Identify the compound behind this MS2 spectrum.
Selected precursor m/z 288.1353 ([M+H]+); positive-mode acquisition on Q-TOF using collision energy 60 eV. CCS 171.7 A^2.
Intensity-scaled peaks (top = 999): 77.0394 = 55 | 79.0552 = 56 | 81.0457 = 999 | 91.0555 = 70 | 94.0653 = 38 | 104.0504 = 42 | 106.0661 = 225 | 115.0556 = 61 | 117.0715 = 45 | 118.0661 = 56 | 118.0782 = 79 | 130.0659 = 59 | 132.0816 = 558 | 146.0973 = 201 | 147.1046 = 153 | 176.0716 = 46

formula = C15H17N3O3
groups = carboxylic acid; amide; benzene ring; pyrazole
smiles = CC(C)(C(=O)O)c1ccc(NC(=O)Cn2cccn2)cc1
name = 2-methyl-2-{4-[2-(1H-pyrazol-1-yl)acetamido]phenyl}propanoic acid
